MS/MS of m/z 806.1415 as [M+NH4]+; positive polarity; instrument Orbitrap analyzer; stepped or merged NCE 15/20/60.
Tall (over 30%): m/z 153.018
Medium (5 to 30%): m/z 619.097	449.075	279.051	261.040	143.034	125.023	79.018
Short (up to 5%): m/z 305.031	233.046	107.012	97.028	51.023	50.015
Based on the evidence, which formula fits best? C34H28O22. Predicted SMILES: O=C(OCC1OC(OC(=O)c2cc(O)c(O)c(O)c2)C(OC(=O)c2cc(O)c(O)c(O)c2)C(O)C1OC(=O)c1cc(O)c(O)c(O)c1)c1cc(O)c(O)c(O)c1. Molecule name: 1,2,4,6-tetragalloylglucose. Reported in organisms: Punica granatum, Phyllanthus niruri and others.
